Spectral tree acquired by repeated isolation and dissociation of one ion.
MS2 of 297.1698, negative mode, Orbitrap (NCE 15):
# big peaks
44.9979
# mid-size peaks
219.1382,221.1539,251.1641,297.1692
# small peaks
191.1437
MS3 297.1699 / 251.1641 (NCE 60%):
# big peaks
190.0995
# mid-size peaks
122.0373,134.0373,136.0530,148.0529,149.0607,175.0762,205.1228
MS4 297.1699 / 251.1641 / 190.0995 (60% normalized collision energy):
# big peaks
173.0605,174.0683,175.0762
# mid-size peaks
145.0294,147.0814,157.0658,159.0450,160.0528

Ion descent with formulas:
C16H25O5-, minus CH2O2 gives C15H23O3-, minus C3H9O gives C12H14O2-
ADDUCT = [M+HCOO]-
FORMULA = C15H24O3
NP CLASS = Terpenoids > Sesquiterpenoids > Drimane sesquiterpenoids
SMILES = CC1=CC(=O)C2C(C)(C)CCCC2(C)C1(O)CO
NAME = 9alpha,11-Dihydroxydrim-7-en-6-one
